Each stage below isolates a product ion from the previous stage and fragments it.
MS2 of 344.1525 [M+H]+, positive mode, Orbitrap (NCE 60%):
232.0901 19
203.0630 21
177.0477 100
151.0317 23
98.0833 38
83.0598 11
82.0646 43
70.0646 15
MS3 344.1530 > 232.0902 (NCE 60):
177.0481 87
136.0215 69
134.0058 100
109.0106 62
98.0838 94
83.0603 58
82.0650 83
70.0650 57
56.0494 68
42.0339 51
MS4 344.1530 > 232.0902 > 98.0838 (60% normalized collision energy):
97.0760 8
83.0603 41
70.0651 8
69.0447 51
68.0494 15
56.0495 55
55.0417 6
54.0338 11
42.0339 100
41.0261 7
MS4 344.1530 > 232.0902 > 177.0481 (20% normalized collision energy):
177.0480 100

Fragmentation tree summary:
C17H22N5OS+ -(C5H8N2O)-> C12H14N3S+ -(C7H4NS)-> C5H10N2+
C17H22N5OS+ -(C5H8N2O)-> C12H14N3S+ -(C3H5N)-> C9H9N2S+
Question: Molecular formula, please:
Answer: C17H21N5OS
Question: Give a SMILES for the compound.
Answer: CC(C)c1noc(CN2CCN(c3nsc4ccccc34)CC2)n1
